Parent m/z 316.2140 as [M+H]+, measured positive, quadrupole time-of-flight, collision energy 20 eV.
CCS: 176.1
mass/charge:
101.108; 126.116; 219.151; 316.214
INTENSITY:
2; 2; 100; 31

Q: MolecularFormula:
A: C17H25N5O
Q: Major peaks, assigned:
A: 219.151 C13H19N2O+
Q: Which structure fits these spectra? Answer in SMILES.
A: Cc1nnc(CN2CCN(CCOc3ccccc3)CC2)n1C
